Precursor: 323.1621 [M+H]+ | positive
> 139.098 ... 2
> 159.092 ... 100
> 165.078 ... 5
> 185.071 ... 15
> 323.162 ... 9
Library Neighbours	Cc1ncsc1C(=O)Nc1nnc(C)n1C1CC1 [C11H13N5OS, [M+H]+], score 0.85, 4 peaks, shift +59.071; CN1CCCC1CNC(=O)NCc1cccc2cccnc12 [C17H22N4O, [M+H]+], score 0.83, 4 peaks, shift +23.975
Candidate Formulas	C14H19FN6O2 (-1.6 ppm), C17H18N6O (+1.9 ppm), C15H28Cl2N2O (-9.5 ppm); 39 CHNOPSFCl formulas within 10 ppm
Formula	C17H18N6O
Fragments	185.071 C11H9N2O+, 165.078 C7H9N4O+, 159.092 C10H11N2+
Groups	urea, benzene ring, pyridine
Smiles	C1CC(NC(=O)Nc2cc(C)cc3cccnc23)Cn2ncnc21
Instrument	Bruker timsTOF Pro 2
Collision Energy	20 eV
Ccs	179.0
